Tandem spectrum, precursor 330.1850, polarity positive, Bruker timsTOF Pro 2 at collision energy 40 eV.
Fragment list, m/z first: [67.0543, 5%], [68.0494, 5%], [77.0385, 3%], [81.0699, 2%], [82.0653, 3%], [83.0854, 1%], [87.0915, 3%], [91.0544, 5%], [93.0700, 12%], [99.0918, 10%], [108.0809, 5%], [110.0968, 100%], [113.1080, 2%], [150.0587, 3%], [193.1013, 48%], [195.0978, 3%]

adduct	[M+H]+
neutral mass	329.1773
precursor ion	C15H28N3O3S+
fragments	110.0968 C7H12N+; 108.0809 C7H10N+; 99.0918 C5H11N2+; 93.0700 C7H9+; 68.0494 C4H6N+
formula	C15H27N3O3S
rdbe	4
groups	amide, secondary amine, tertiary amine, piperazine, pyrrolidine
smiles	CS(=O)(=O)CCN1CCN(C(=O)C2CCC(C3CC3)N2)CC1
name	1-(5-cyclopropylpyrrolidine-2-carbonyl)-4-(2-methanesulfonylethyl)piperazine
